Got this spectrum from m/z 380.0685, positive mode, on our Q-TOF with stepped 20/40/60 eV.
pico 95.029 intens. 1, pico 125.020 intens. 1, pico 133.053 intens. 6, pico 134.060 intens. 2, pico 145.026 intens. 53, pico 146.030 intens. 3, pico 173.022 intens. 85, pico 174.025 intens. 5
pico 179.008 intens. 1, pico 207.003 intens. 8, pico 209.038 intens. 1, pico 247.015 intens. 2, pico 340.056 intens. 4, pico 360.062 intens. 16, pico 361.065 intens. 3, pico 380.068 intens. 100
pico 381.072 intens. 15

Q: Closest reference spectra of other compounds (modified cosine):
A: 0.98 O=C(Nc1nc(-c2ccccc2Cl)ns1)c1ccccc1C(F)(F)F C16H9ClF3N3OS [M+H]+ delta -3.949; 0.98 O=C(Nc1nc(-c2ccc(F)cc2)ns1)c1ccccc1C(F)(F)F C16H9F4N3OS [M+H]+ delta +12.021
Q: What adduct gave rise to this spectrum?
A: [M+H]+
Q: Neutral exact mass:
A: 379.0602
Q: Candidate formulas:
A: C17H12F3N3O2S (+2.6 ppm), C22H15ClFNS (+3.8 ppm), C11H13Cl2F2N9 (-7.1 ppm); 157 CHNOPSFCl formulas within 10 ppm
Q: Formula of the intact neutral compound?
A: C17H12F3N3O2S
Q: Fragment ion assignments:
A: 360.062 C17H12F2N3O2S+; 340.056 C17H11FN3O2S+; 173.022 C8H4F3O+; 145.026 C7H4F3+
Q: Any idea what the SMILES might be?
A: COc1ccc(-c2nsc(NC(=O)c3ccccc3C(F)(F)F)n2)cc1
Q: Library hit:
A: N-[3-(4-methoxyphenyl)-1,2,4-thiadiazol-5-yl]-2-(trifluoromethyl)benzamide
